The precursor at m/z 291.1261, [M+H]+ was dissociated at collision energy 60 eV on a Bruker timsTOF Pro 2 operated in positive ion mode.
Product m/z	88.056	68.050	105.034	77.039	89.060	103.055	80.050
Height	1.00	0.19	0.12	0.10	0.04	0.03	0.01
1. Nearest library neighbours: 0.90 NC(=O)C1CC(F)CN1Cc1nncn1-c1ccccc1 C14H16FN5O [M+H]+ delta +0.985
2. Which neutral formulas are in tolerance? C14H15FN4O2 (+3.2 ppm), C14H23FOS2 (+4.8 ppm), C10H21ClF2N2O3 (-7.1 ppm), C9H18N6O3S (+9.4 ppm); 29 CHNOPSFCl formulas within 10 ppm
3. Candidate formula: C14H15FN4O2
4. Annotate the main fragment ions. 88.056 C4H7FN+; 77.039 C6H5+; 68.050 C4H6N+
5. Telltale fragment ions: 77.039 = phenyl
6. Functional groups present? amide, tertiary amine, benzene ring, pyrrolidine
7. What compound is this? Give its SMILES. NC(=O)C1CC(F)CN1Cc1nnc(-c2ccccc2)o1
